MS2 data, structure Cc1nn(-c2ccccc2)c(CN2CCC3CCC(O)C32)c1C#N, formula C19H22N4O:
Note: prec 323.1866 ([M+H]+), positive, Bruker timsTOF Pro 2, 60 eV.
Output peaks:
128.050 (100), 155.061 (63, C10H7N2+), 101.039 (30), 77.039 (15, C6H5+), 154.053 (14, C10H6N2+), 181.064 (12), 115.055 (9), 169.076 (9, C11H9N2+), 142.065 (8, C10H8N+), 196.087 (7, C12H10N3+), 194.071 (5, C12H8N3+), 195.079 (4), 127.042 (4)
Collision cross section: 178.4
